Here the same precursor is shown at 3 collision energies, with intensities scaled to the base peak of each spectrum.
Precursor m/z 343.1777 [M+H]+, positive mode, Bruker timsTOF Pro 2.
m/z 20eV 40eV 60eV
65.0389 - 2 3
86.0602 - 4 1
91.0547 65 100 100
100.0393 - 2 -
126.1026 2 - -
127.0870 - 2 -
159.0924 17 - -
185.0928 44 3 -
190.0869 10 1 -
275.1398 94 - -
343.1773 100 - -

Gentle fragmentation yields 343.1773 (C18H23N4O3+) as the main ion, while stronger fragmentation makes 91.0547 (C7H7+) the main ion.
FORMULA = C18H22N4O3
SMILES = CC(Cn1cccn1)NC(=O)C1COCC(=O)N1Cc1ccccc1
